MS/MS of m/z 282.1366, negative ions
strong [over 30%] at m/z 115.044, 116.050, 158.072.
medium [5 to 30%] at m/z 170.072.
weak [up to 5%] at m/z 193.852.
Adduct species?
[M-H]-
Formula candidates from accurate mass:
C15H17N5O (+2.0 ppm), C12H18FN5O2 (-2.0 ppm), C10H17F4N5 (+6.6 ppm); 17 CHNOPSFCl formulas within 10 ppm
Q: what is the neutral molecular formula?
C15H17N5O
How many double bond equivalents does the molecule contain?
10
Structure, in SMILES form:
CC(C)(C#N)C(=O)NCCc1nc(-c2ccccc2)n[nH]1
MS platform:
Bruker timsTOF Pro 2
Which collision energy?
60 eV
Collision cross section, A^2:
172.5
